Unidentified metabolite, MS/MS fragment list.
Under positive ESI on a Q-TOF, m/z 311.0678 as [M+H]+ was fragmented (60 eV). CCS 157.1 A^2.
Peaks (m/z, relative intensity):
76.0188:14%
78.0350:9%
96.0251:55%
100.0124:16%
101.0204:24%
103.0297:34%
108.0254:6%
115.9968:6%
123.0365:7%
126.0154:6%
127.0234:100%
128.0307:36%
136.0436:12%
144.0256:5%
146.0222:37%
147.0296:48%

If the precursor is [M+H]+, then M = 311.0678 - 1.0073 = 310.0605 Da.
We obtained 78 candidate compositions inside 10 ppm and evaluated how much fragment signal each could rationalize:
C11H11ClF4N4 -1.0 ppm, 97%
C9H7F5N6O +1.2 ppm, 98%
C11H13F3N2O3S +2.0 ppm, 100%
C9H10N8O3S +2.8 ppm, 100%
C7H12F2N8S2 +3.5 ppm, 100%
NOTE: C11H13F3N2O3S and C9H10N8O3S tie on coverage -> reporting C11H13F3N2O3S (+2.0 ppm, RDBE 5)
Fragment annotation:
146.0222 C6H3F3N+, loss of C5H11NO3S
136.0436 C4H10NO2S+, loss of C7H4F3NO
128.0307 C6H4F2N+, loss of C5H10FNO3S
126.0154 C6H2F2N+, loss of C5H12FNO3S
The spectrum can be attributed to N-[(oxolan-2-yl)methyl]-2-(trifluoromethyl)pyridine-3-sulfonamide, C11H13F3N2O3S, O=S(=O)(NCC1CCCO1)c1cccnc1C(F)(F)F.
